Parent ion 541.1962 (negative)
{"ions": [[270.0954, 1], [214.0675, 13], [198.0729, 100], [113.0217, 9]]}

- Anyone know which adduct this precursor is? [2M-H]-
- Uncharged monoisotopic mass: 271.1020
- Formula: C13H15F2NO3
- Which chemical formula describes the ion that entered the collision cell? C26H29F4N2O6-
- Fragment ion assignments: 214.0675 C13H9FNO-
- Report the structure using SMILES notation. CCC(=O)N(CCC(=O)O)Cc1ccc(F)c(F)c1
- Which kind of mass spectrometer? Bruker timsTOF Pro 2
- Which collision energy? 60 eV
- CCS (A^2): 227.2
